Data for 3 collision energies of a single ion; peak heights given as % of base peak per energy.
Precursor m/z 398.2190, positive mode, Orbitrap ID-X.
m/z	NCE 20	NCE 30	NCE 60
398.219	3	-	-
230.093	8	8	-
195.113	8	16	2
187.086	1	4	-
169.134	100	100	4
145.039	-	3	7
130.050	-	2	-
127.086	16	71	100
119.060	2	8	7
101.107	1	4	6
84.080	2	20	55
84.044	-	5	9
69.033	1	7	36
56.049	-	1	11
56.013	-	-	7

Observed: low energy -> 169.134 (C9H17N2O+) base peak; high energy -> 127.086 (C6H11N2O+) base peak.
What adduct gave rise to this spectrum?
[M+H]+
Interpreted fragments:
195.113 C10H15N2O2+; 169.134 C9H17N2O+; 127.086 C6H11N2O+; 84.080 C5H10N+; 69.033 C4H5O+; 56.049 C3H6N+
Neutral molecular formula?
C21H27N5O3
What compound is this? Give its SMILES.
CC(CNC(=O)N1CCC(NC(=O)C2CC2)CC1)c1nc(-c2ccccc2)no1
